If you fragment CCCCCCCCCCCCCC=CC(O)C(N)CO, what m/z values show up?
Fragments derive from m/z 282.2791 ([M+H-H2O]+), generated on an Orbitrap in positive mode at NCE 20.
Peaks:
56.049 71 C3H6N+
57.070 37 C4H9+
69.069 55 C5H9+
81.070 67 C6H9+
83.085 63 C6H11+
95.085 77 C7H11+
97.101 42 C7H13+
252.269 194 C17H34N+
264.269 115 C18H34N+
282.280 999 C18H36NO+
